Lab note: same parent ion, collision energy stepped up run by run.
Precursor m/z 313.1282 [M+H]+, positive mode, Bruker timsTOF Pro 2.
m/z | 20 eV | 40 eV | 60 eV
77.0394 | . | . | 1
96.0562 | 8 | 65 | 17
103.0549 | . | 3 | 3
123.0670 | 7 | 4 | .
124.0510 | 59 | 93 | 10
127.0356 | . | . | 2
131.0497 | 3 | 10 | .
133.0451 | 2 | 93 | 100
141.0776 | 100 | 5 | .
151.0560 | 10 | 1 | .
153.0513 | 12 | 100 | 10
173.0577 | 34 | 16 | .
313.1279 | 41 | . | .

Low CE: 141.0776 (C5H9N4O+) most intense. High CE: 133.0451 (C9H6F+) most intense.
1. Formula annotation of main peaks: 173.0577 C9H8F3+, 153.0513 C9H7F2+, 141.0776 C5H9N4O+, 133.0451 C9H6F+, 124.0510 C5H6N3O+, 96.0562 C4H6N3+
2. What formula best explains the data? C14H15F3N4O
3. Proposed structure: Cc1n[nH]c(CC(=O)NC(C)c2ccccc2C(F)(F)F)n1
4. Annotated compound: 2-(3-methyl-1H-1,2,4-triazol-5-yl)-N-{1-[2-(trifluoromethyl)phenyl]ethyl}acetamide
